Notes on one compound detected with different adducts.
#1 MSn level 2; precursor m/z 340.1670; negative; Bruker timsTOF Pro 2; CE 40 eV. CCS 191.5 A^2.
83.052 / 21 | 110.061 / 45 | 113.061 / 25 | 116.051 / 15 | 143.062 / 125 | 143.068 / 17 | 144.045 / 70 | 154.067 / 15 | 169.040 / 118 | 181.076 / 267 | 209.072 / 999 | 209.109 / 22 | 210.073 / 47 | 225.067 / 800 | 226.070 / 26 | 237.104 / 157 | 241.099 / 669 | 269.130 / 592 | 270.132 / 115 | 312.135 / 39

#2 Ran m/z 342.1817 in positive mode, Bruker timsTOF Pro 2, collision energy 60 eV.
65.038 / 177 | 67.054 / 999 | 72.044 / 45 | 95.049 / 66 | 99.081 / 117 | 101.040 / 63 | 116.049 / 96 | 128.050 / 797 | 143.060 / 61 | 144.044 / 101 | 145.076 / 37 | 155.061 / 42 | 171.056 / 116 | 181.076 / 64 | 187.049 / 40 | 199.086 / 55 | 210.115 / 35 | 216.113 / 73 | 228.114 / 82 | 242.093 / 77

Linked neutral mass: 341.1743 from 340.1670 as [M-H]-; 341.1744 from 342.1817 as [M+H]+
Proposed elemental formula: C19H23N3O3
Major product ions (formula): from the [M-H]- precursor, 269.130 C16H17N2O2-; 241.099 C14H13N2O2-; 225.067 C13H9N2O2-; 209.072 C13H9N2O-; 181.076 C12H9N2-
In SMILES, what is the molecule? CCNC(=O)c1cc(NC(=O)C2(COC)CCC2)nc2ccccc12
